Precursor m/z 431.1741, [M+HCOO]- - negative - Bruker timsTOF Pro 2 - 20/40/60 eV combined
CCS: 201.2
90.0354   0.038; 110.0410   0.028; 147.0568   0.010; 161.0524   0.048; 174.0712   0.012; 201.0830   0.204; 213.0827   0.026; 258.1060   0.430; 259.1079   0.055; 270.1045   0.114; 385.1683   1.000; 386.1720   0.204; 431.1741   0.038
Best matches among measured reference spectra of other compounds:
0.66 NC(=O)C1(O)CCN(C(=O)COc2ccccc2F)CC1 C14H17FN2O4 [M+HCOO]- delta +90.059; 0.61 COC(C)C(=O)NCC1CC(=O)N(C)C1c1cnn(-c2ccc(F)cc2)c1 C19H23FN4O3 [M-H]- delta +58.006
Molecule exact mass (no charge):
386.1754
Formula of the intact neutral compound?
C20H23FN4O3
Functional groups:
amide, lactam, benzene ring, pyrazole, aryl fluoride
Please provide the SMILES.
CN1C(=O)CC(CNC(=O)C2CCOC2)C1c1cnn(-c2ccc(F)cc2)c1
